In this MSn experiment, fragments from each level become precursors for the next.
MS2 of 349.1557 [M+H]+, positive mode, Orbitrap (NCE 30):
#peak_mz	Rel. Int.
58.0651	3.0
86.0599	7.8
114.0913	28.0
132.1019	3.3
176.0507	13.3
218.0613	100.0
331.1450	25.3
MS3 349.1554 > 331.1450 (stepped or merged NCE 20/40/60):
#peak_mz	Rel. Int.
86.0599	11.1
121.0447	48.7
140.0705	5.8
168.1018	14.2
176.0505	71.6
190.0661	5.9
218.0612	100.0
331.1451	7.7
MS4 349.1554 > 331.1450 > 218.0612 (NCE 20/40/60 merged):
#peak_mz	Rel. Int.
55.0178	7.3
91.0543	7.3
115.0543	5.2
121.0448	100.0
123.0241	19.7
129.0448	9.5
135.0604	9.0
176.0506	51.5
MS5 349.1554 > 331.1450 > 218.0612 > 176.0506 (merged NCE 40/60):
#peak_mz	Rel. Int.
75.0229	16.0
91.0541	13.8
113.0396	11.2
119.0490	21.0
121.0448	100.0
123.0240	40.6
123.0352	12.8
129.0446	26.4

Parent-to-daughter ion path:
C18H22FN2O4+ -(H2O)-> C18H20FN2O3+ -(C6H11NO)-> C12H9FNO2+ -(C2H2O)-> C10H7FNO+
Formula	C18H21FN2O4
Smiles	O=C(CCc1ncc(-c2ccccc2F)o1)N1CCOCC1CCO
